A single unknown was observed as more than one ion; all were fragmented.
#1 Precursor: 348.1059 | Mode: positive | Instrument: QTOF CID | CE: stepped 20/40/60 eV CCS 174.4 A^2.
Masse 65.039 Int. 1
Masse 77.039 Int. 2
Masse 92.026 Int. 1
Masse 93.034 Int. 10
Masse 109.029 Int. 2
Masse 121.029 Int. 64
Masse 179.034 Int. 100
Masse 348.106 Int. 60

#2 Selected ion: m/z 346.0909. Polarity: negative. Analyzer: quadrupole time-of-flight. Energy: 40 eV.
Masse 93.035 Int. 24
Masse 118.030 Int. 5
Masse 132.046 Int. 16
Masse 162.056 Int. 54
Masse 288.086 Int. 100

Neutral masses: 347.0986 from 348.1059 as [M+H]+, 347.0982 from 346.0909 as [M-H]-.
Question: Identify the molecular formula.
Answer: C15H16F3NO5
Question: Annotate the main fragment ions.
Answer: from the [M-H]- precursor, 288.086 C13H13F3NO3-; 162.056 C9H8NO2-; 132.046 C8H6NO-; 118.030 C7H4NO-
Question: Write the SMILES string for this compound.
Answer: O=C(O)COc1ccc(C(=O)N2CCOCC2CC(F)(F)F)cc1
